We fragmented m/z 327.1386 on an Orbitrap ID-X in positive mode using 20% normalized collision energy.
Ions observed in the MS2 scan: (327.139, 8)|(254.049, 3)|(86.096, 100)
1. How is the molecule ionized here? [M+H]+
2. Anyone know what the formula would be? C16H18N6S
3. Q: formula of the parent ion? C16H19N6S+
4. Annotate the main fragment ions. 254.049 C12H8N5S+; 86.096 C5H12N+
